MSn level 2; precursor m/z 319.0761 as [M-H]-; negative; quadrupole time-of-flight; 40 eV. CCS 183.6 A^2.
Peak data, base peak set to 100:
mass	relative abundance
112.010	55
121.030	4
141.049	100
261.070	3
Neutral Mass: 320.0831
Formula: C15H16N2O4S
Smiles: C(C)N(C(=O)c1ccc(OCC(=O)O)cc1)c1nc(C)cs1
Name: 2-{4-[ethyl(4-methyl-1,3-thiazol-2-yl)carbamoyl]phenoxy}acetic acid
